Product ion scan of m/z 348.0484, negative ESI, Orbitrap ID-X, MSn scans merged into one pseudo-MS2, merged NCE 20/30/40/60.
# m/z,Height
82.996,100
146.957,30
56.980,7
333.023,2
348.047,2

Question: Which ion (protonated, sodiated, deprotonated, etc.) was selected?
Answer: [M-H]-
Question: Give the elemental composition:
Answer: C15H15N3O3S2
Question: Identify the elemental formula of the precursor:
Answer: C15H14N3O3S2-
Question: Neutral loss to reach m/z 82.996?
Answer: C11H11N3O3S
Question: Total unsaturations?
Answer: 10
Question: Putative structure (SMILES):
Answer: Cc1c(NS(=O)(=O)c2cccs2)c(=O)n(-c2ccccc2)n1C
